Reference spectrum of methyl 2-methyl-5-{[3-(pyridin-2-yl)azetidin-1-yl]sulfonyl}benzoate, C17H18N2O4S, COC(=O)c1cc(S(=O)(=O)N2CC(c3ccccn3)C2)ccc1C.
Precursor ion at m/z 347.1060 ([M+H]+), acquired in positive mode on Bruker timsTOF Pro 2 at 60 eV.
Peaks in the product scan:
minor (<5%): m/z 93.0574 [C6H7N+] 119.0608 [C7H7N2+] 133.0287 [C8H5O2+]
moderate (5-30%): m/z 77.0393 [C6H5+] 78.0343 [C5H4N+] 78.0470 89.0390 [C7H5+] 91.0546 [C7H7+] 105.0341 [C7H5O+] 117.0336 [C8H5O+] 117.0577 [C8H7N+] 118.0656 [C8H8N+] 133.0761 [C8H9N2+] 134.0367 [C8H6O2+] 149.0600 [C9H9O2+]
major (>30%): m/z 106.0654 [C7H8N+]
